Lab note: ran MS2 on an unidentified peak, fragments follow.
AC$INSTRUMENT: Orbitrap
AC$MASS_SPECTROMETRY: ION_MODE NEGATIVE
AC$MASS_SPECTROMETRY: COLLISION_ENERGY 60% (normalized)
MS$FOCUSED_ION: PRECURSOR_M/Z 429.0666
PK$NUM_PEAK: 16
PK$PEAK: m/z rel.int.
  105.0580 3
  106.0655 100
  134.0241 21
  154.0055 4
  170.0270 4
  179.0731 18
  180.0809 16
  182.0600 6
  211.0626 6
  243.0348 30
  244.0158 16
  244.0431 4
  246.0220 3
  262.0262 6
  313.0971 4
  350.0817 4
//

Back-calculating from [M-H]-, 429.0666 + 1.0073 yields a neutral mass of 430.0739 Da.
Entry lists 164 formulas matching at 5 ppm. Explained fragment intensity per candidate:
C14H16ClFN8O3S 0.0 ppm, 100%
C15H14N10O2S2 -0.9 ppm, 100%
C21H19ClN2O4S -3.6 ppm, 100%
In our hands C21H19ClN2O4S and C15H14N10O2S2 covered the product ions equally; we went with C21H19ClN2O4S (-3.6 ppm, RDBE 13).
Taking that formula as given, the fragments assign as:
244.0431 C13H10NO2S-, loss of C8H8ClNO2
244.0158 C13H7ClNO2-, loss of C8H11NO2S
180.0809 C13H10N-, loss of C8H8ClNO4S
170.0270 C7H8NO2S-, loss of C14H10ClNO2
154.0055 C7H5ClNO-, loss of C14H13NO3S
134.0241 C7H4NO2-, loss of C14H14ClNO2S
106.0655 C7H8N-, loss of C14H10ClNO4S
Spectrum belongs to 4-chloro-N-(4-methoxyphenyl)-3-(3-toluidinosulfonyl)benzamide (C21H19ClN2O4S); structure given as COc1ccc(NC(=O)c2ccc(Cl)c(S(=O)(=O)Nc3cccc(C)c3)c2)cc1.
